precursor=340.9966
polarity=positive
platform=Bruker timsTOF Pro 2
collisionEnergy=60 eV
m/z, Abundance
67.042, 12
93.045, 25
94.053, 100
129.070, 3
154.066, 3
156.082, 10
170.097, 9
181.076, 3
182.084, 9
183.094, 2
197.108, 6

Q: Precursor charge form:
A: [M+H]+
Q: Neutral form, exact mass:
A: 339.9881
Q: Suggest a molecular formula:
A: C13H13BrN2O2S
Q: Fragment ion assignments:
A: 94.053 C5H6N2+, 93.045 C5H5N2+
Q: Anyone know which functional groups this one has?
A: sulfonamide; benzene ring; pyridine; aryl bromide
Q: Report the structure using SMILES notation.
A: Cc1cc(Br)c(S(=O)(=O)Nc2cccnc2)cc1C
